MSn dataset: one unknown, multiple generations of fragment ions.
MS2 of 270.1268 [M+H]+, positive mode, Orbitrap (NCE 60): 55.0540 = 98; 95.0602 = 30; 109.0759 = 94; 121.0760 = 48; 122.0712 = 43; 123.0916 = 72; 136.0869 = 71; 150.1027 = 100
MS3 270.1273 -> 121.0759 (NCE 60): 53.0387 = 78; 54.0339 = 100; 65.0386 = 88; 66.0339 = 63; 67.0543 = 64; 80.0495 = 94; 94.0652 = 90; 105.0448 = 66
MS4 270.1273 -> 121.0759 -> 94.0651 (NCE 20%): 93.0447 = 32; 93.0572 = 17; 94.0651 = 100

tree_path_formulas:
C12H20N3O2S+ -(C5H11NO2S)-> C7H9N2+ -(CHN)-> C6H8N+
formula	C12H19N3O2S
smiles	C=CCCS(=O)(=O)N1CCCc2c(cnn2C)C1
